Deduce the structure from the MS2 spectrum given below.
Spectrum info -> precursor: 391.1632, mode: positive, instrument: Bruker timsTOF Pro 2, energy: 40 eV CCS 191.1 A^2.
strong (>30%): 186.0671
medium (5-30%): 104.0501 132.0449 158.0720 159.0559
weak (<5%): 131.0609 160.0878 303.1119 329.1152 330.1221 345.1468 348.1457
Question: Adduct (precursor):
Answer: [M+H]+
Question: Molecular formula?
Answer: C19H18N8O2
Question: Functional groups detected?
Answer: amide; methoxy; benzene ring
Question: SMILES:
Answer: COc1ccc(NC(=O)c2ccc(-n3cncn3)cc2C)cc1-n1nnnc1C
